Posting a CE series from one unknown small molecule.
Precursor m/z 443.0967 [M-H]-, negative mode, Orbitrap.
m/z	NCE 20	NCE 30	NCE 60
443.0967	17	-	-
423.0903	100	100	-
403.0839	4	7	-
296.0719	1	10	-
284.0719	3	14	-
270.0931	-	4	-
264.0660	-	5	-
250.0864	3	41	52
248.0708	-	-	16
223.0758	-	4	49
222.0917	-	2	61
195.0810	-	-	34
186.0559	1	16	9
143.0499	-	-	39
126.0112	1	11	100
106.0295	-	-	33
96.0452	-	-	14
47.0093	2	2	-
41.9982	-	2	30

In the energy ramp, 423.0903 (C23H17ClFN2O3-) starts as the base peak and 126.0112 (C6H5ClN-) ends as it.
- Provide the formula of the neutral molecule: C23H19ClF2N2O3
- Best-matching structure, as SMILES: O=C(Nc1ccc(Cl)cc1)C1CN(C(=O)c2cccc(-c3ccco3)c2)CC(F)(F)C1
